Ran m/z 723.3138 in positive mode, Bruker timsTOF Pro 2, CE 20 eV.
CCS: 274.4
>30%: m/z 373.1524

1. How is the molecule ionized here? [2M+Na]+
2. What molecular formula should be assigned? C21H22N2O3
3. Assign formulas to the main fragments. 373.1524 C21H22N2NaO3+
